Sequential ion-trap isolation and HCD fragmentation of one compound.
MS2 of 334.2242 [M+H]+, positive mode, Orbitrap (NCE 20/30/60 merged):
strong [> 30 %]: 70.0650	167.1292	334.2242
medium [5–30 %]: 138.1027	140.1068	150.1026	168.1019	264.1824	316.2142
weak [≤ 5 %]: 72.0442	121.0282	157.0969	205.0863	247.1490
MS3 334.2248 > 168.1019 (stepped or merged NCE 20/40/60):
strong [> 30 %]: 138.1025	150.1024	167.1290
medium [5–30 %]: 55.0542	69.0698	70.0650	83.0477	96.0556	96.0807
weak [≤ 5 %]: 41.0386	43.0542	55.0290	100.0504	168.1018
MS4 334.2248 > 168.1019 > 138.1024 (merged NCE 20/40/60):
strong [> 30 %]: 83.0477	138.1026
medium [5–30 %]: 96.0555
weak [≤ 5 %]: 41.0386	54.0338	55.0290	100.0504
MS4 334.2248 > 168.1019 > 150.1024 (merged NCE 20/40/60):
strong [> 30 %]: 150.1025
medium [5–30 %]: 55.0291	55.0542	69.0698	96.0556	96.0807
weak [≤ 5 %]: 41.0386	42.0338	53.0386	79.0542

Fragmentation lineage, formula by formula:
C17H28N5O2+ -(C8H14N4)-> C9H14NO2+
{"formula": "C17H27N5O2", "smiles": "CCCC(=O)N1CCCC1C(=O)NCc1nnc2n1CCCCC2"}
